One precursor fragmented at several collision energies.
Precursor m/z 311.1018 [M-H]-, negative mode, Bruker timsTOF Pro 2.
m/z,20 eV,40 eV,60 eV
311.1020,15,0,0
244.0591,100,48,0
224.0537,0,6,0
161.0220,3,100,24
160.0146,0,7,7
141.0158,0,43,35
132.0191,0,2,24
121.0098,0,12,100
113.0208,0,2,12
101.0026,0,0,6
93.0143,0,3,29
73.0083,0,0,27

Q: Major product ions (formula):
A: 244.0591 C11H9F3NO2-, 161.0220 C7H4F3O-, 141.0158 C7H3F2O-, 132.0191 C6H3F3-
Q: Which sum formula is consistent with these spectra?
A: C15H15F3N2O2
Q: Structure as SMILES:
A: C=CCOc1ccc(C(F)(F)F)cc1C(=O)NCC(C)C#N
